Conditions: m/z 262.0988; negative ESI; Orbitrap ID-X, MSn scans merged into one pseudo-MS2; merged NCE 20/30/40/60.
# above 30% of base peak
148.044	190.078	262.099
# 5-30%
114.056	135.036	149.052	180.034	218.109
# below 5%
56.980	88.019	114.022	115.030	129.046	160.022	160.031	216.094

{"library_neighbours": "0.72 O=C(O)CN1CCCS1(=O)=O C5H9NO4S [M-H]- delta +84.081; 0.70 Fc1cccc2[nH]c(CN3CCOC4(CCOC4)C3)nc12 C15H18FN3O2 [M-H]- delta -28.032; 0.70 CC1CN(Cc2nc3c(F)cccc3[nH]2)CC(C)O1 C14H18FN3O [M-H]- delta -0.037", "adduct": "[M-H]-", "formula": "C13H14FN3O2", "fragments": "218.109 C12H13FN3-, 190.078 C10H9FN3-, 149.052 C8H6FN2-, 148.044 C8H5FN2-, 114.056 C5H8NO2-", "smiles": "O=C(O)C1CCCN1Cc1nc2c(F)cccc2[nH]1"}
